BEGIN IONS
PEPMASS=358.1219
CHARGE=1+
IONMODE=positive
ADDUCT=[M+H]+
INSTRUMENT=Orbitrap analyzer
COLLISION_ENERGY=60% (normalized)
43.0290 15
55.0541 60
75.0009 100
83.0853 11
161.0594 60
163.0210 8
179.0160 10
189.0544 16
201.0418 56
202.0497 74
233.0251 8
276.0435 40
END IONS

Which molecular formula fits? C18H19N3O3S. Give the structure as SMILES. COc1ccc2oc(=O)c(-c3nnc(NC4CCCCC4)s3)cc2c1. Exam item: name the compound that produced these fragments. 3-[5-(cyclohexylamino)-1,3,4-thiadiazol-2-yl]-6-methoxy-2H-chromen-2-one.
